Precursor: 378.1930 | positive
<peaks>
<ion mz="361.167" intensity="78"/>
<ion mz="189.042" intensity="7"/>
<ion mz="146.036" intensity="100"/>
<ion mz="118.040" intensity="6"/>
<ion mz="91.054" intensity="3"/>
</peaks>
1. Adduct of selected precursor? [M+H]+
2. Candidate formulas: C21H23N5O2 (+1.5 ppm), C21H28FNO2S (+8.6 ppm), C10H29Cl2N9O2 (+9.5 ppm); 61 CHNOPSFCl formulas within 10 ppm
3. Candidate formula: C21H23N5O2
4. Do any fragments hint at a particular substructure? 91.054 = benzyl/tropylium
5. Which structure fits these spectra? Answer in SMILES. NC(=O)c1cnn2c(C(=O)NCC3(Cc4ccccc4)CCCC3)ccnc12
6. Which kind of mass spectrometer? Bruker timsTOF Pro 2
7. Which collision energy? 40 eV
8. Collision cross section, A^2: 189.5
